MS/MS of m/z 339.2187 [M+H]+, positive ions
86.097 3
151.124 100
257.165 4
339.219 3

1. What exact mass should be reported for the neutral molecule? 338.2107
2. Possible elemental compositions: C20H26N4O (+2.3 ppm), C10H27FN10S (-3.2 ppm), C17H36ClO2P (-8.0 ppm); 24 CHNOPSFCl formulas within 10 ppm
3. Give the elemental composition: C20H26N4O
4. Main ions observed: 257.165 C16H21N2O+; 151.124 C9H15N2+; 86.097 C5H12N+
5. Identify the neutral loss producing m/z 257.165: C4H6N2
6. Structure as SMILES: Cn1cc(C(NC(=O)CCc2c[nH]c3ccccc23)C(C)(C)C)cn1
7. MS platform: Bruker timsTOF Pro 2
8. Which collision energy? 20 eV
